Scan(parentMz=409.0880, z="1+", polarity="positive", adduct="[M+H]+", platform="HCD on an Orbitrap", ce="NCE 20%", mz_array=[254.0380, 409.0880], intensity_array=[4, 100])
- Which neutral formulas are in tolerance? C21H17ClN4OS (-1.1 ppm), C15H16ClF3N4O4 (-1.2 ppm), C10H13F5N6O6 (-2.3 ppm), C18H23ClF2O2S2 (+2.7 ppm), C13H15F3N6O4S (-5.0 ppm); 118 CHNOPSFCl formulas within 5 ppm
- Empirical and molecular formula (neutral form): C21H17ClN4OS
- SMILES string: Nc1c(C(=O)NCCc2ccc(Cl)cc2)sc2nc(-c3ccncc3)ccc12
- Assigned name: 3-amino-N-[2-(4-chlorophenyl)ethyl]-6-pyridin-4-ylthieno[2,3-b]pyridine-2-carboxamide
